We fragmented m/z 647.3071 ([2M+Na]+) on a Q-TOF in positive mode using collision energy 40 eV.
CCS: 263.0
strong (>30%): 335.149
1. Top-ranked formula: C17H20N4O2
2. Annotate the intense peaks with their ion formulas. 335.149 C17H20N4NaO2+
